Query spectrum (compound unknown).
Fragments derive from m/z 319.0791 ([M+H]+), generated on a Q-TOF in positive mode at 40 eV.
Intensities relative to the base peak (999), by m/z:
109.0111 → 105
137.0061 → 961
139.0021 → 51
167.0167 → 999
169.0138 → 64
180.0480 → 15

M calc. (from [M+H]+): 319.0791 - 1.0073 = 318.0718 Da
Entry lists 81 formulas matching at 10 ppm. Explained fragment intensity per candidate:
C12H10N6O5 +1.7 ppm, 100%
C9H11FN6O6 -1.8 ppm, 100%
C12H18N2O4S2 +3.2 ppm, 100%
On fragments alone C12H18N2O4S2 and C12H10N6O5 are a draw. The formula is C12H18N2O4S2 (+3.2 ppm, RDBE 5).
Peak-by-peak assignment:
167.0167 C8H7O2S+, loss of C4H12N2O2S
137.0061 C7H5OS+, loss of C5H14N2O3S
109.0111 C6H5S+, loss of C6H14N2O4S
Substructures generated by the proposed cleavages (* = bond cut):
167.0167 *C(=O)c1cc2c(s1)CCOC2
137.0061 *c1cc2c(s1)CCOC2
The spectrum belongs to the C12H18N2O4S2 compound CCS(=O)(=O)NCCNC(=O)c1cc2c(s1)CCOC2.
